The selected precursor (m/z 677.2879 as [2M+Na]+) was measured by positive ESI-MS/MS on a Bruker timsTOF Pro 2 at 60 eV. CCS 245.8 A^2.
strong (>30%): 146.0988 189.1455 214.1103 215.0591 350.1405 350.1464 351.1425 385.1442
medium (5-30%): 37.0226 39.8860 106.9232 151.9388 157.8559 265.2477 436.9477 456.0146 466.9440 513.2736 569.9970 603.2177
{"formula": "C16H25NO4S", "smiles": "COc1ccccc1S(=O)(=O)NCCOC1CCCCCC1"}
